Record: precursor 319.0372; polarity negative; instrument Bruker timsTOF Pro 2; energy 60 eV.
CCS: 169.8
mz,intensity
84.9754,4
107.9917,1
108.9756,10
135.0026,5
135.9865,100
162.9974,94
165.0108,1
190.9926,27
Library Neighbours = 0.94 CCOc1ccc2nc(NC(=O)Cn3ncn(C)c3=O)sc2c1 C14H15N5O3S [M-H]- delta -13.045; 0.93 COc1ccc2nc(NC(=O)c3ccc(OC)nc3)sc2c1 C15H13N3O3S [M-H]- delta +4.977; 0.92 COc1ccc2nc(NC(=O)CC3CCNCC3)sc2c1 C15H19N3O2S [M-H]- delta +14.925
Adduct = [M-H]-
Candidate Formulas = C12H11F3N2O3S (+0.7 ppm), C14H15ClF2O2S (-1.4 ppm), C16H14FO2PS (+2.7 ppm); 97 CHNOPSFCl formulas within 10 ppm
Formula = C12H11F3N2O3S
Precursor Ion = C12H10F3N2O3S-
Smiles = COCC(=O)Nc1nc2ccc(OCC(F)(F)F)cc2s1
